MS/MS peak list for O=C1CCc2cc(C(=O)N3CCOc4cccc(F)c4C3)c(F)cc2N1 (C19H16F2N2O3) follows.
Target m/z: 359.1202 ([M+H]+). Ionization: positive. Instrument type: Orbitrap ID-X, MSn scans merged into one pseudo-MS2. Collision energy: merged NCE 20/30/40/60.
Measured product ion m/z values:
| M/Z | RelativeIntensity | annotation |
| ---: | ---: | ---: |
| 192.0455 | 100 | C10H7FNO2+ |
| 164.0506 | 21 | C9H7FNO+ |
| 150.0350 | 11 | C8H5FNO+ |
| 136.0557 | 26 | C8H7FN+ |
| 135.0479 | 18 | C8H6FN+ |
| 122.0401 | 9 | C7H5FN+ |
| 109.0448 | 16 | C7H6F+ |
| 107.0291 | 5 | C7H4F+ |
